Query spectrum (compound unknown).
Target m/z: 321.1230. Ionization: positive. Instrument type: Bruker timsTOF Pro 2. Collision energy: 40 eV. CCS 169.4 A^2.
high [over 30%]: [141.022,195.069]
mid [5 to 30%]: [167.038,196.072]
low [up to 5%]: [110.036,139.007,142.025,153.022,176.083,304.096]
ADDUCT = [M+H]+
NEUTRAL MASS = 320.1152
FORMULA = C14H17ClN6O
GROUPS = amide; aniline nitrogen; pyridine; piperidine; imidazole; aryl chloride
SMILES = NC(=O)c1ncn(C2CCN(c3ccncc3Cl)CC2)c1N
